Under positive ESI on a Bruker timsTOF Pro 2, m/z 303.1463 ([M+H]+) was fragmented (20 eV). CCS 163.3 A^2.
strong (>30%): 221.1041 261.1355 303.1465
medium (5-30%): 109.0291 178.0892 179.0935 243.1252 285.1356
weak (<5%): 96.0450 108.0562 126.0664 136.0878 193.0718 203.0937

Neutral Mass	302.1379
Precursor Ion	C15H19N4O3+
Fragments	285.1356 C15H17N4O2+, 261.1355 C13H17N4O2+, 243.1252 C13H15N4O+, 221.1041 C10H13N4O2+, 179.0935 C8H11N4O+, 126.0664 C5H8N3O+, 109.0291 C6H5O2+, 108.0562 C5H6N3+
Neutral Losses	H2O (water) to 285.1356; C2H2O (ketene) to 261.1355
Formula	C15H18N4O3
Rdbe	9
Groups	amide, pyrrolidine, furan, pyrazole
Name	N-{1-[1-(3-methylfuran-2-carbonyl)pyrrolidin-3-yl]-1H-pyrazol-3-yl}acetamide
Smiles	CC(=O)Nc1ccn(C2CCN(C(=O)c3occc3C)C2)n1
